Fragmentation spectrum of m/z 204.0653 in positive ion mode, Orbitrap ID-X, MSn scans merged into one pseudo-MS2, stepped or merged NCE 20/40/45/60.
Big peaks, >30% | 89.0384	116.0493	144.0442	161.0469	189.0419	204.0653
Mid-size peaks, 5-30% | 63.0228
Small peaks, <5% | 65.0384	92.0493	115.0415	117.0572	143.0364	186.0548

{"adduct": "[M+H]+", "formula": "C11H9NO3", "fragments": "189.0419 C10H7NO3+, 186.0548 C11H8NO2+, 161.0469 C9H7NO2+, 144.0442 C9H6NO+, 116.0493 C8H6N+", "neutral_losses": "CH3 (a methyl radical) to 189.0419, H2O (water) to 186.0548", "groups": "carboxylic acid, methoxy, benzene ring, pyridine", "smiles": "COc1ccc(C(=O)O)c2cnccc12", "name": "5-methoxyisoquinoline-8-carboxylic acid"}
